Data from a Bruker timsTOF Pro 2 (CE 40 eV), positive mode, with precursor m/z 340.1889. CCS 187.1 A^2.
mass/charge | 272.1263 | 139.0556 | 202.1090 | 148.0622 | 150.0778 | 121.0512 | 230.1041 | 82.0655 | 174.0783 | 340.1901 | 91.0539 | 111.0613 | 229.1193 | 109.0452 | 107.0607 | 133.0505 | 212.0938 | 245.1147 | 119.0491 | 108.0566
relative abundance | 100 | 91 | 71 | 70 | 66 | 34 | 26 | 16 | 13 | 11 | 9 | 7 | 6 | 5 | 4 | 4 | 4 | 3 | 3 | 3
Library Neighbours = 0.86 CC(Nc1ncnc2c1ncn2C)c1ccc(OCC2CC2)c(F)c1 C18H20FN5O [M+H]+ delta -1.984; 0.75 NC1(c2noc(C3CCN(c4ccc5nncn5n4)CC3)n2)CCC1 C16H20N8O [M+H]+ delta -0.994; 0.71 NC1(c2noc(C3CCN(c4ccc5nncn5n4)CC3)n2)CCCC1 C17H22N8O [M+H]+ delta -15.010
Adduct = [M+H]+
Candidate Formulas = C17H21N7O (+2.6 ppm), C16H25N3O5 (+6.5 ppm), C14H25N7OS (-7.4 ppm), C11H26ClN7O3 (+9.0 ppm); 33 CHNOPSFCl formulas within 10 ppm
Formula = C17H21N7O
Precursor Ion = C17H22N7O+
Fragments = 272.1263 C12H14N7O+, 202.1090 C10H12N5+, 174.0783 C8H8N5+, 150.0778 C6H8N5+, 148.0622 C6H6N5+, 121.0512 C5H5N4+, 107.0607 C6H7N2+, 82.0655 C5H8N+
Smiles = c1cc2nncn2nc1N1CCC(c2nc(C3CCCC3)no2)CC1
